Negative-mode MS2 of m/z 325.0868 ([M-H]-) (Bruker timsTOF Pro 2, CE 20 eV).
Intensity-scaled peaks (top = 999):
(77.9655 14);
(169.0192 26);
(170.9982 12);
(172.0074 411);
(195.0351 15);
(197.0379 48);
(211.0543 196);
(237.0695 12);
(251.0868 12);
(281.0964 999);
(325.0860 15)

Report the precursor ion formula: C14H17N2O5S-
Neutral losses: CO2 (carbon dioxide) to 281.0964
Give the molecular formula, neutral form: C14H18N2O5S
Determine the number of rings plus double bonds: 7
Contained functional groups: carboxylic acid, aniline nitrogen, sulfonamide, benzene ring, morpholine
Candidate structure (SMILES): NS(=O)(=O)c1ccc(N2CCOC(C3CC3)C2)c(C(=O)O)c1
